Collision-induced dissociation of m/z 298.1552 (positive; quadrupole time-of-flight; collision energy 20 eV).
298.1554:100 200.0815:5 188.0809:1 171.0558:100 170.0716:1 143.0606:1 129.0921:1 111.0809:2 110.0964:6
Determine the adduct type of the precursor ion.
[M+H]+
State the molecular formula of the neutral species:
C17H19N3O2
Assign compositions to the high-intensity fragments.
200.0815 C11H10N3O+, 171.0558 C10H7N2O+, 110.0964 C7H12N+
Name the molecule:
1-{3-[3-(oxolan-3-yl)azetidine-1-carbonyl]phenyl}-1H-pyrazole
Candidate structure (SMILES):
C1C(C2CCOC2)CN1C(=O)c1cccc(-n2cccn2)c1
